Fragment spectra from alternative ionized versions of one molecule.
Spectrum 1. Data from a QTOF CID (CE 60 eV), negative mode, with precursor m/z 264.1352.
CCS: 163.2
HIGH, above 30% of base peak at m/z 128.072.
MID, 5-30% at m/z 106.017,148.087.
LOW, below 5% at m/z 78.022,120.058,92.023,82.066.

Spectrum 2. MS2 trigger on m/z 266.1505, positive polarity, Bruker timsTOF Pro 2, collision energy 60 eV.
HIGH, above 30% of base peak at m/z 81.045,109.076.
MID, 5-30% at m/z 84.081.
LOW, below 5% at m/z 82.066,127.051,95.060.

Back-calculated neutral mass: 265.1425 from 264.1352 as [M-H]-; 265.1432 from 266.1505 as [M+H]+.
Formula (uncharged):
C13H19N3O3
Which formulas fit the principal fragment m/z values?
from the [M-H]- precursor, 148.087 C8H10N3-; 128.072 C6H10NO2-; 120.058 C6H6N3-; 106.017 C5H2N2O-
Identity:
(2R)-1-[2-(1-ethyl-1H-pyrazol-4-yl)acetyl]piperidine-2-carboxylic acid
Top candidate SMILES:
CCn1cc(CC(=O)N2CCCCC2C(=O)O)cn1
